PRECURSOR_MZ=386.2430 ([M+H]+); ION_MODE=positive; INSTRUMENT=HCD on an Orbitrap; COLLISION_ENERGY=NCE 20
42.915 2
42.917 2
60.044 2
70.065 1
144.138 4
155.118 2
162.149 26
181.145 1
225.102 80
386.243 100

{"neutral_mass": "385.2365", "candidate_formulas": "C22H31N3O3 (-2.1 ppm), C22H34ClF2N (+2.4 ppm), C15H37ClN5O2P (-4.2 ppm), C18H27N9O (+4.8 ppm); 22 CHNOPSFCl formulas within 5 ppm", "formula": "C22H31N3O3", "fragments": "225.102 C14H13N2O+; 162.149 C8H20NO2+; 144.138 C8H18NO+", "smiles": "CC(NC(=O)NC(CO)CC(O)C(C)(C)C)c1ccc(-c2ccncc2)cc1"}
